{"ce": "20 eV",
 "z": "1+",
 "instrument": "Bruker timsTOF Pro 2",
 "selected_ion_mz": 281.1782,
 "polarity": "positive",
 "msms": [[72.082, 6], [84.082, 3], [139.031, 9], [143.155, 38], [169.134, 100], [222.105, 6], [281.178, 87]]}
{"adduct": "[M+H]+", "formula": "C14H21FN4O", "smiles": "CCN(C)CC1CCN(C(=O)Nc2ccncc2F)C1"}
